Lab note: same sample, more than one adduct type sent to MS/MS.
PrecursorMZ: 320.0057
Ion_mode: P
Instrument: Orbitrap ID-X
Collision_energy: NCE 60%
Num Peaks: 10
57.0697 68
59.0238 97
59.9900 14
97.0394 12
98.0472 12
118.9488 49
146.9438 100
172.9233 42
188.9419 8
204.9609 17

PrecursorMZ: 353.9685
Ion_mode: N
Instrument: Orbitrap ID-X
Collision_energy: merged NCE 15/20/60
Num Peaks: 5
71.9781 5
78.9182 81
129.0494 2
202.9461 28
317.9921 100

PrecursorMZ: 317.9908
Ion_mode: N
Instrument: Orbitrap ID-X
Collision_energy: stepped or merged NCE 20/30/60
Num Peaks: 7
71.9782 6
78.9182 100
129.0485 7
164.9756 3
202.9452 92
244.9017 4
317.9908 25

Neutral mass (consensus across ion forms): 318.9984 from 320.0057 as [M+H]+; 318.9991 from 353.9685 as [M+Cl]-; 318.9981 from 317.9908 as [M-H]-
Formula: C10H14BrN3O2S
Fragments: from the [M+Cl]- precursor, 317.9921 C10H13BrN3O2S-, 202.9461 C5H4BrN2O2-, 78.9182 Br-, 71.9781 CN2S-
Smiles: CC(C)CNC(=S)NNC(=O)c1ccc(Br)o1
